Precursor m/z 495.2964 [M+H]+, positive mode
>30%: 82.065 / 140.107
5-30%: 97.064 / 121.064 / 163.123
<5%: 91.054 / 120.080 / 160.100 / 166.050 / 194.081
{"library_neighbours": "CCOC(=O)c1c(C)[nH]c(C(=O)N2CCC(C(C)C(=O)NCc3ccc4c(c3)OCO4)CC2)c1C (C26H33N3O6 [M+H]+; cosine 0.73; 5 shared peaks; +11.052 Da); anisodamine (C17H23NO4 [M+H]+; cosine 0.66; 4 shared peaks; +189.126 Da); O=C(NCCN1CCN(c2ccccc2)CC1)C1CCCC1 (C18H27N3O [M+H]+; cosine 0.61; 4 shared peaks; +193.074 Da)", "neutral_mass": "494.2893", "formula": "C28H38N4O4", "precursor_ion": "C28H39N4O4+", "smiles": "CCOC(=O)c1c(C)[nH]c(C(=O)N2CCC(C(C)C(=O)N3CCN(c4ccccc4)CC3)CC2)c1C", "instrument": "Orbitrap ID-X", "collision_energy": "60% (normalized)"}
